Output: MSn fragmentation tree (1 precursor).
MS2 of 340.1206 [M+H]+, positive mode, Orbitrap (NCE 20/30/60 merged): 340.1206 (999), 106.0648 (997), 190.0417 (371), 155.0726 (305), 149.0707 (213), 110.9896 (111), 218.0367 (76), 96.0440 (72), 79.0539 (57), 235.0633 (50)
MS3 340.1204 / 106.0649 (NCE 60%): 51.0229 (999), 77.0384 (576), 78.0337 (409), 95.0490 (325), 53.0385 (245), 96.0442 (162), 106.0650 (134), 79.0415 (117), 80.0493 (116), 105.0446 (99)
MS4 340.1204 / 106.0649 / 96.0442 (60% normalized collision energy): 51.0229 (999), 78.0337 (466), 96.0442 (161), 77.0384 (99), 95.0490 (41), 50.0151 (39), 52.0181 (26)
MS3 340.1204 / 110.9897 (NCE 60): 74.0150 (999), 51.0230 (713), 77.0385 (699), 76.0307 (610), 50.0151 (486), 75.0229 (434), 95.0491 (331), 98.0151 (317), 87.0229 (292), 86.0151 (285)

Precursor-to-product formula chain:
C19H19ClN3O+, minus C12H11ClN2O gives C7H8N+
Q: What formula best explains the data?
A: C19H18ClN3O
Q: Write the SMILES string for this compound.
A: CC(NC(=O)Cc1cccn1-c1cccc(Cl)c1)c1cccnc1
